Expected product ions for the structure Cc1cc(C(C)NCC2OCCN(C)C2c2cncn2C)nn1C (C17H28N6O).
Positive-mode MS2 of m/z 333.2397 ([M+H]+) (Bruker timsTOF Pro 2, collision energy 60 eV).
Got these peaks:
82.0651|5 C5H8N+, 83.0606|9 C4H7N2+, 95.0602|4 C5H7N2+, 96.0685|5 C5H8N2+, 97.0764|6 C5H9N2+, 100.0762|10 C5H10NO+, 123.0921|100 C7H11N2+, 125.0715|36 C6H9N2O+
CCS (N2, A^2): 179.1
